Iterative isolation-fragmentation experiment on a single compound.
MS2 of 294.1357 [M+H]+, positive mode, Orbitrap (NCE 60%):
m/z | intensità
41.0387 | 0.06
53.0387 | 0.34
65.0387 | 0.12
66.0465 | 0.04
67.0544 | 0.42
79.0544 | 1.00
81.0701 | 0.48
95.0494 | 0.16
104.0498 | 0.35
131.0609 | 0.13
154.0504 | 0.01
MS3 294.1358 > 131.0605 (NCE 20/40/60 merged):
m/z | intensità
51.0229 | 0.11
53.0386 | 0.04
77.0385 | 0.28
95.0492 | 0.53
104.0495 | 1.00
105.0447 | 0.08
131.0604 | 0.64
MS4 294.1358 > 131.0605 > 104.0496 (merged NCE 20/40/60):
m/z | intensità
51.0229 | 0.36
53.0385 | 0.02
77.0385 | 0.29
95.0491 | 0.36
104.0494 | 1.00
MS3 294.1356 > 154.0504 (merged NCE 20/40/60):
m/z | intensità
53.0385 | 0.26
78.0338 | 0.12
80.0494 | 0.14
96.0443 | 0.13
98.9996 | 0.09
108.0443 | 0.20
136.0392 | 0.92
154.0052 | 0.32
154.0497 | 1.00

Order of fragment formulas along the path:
C16H16N5O+ -(C8H9N3O)-> C8H7N2+ -(CHN)-> C7H6N+
FORMULA	C16H15N5O
SMILES	c1ccc(-c2n[nH]nc2-c2noc(C3CC4(CC4)C3)n2)cc1
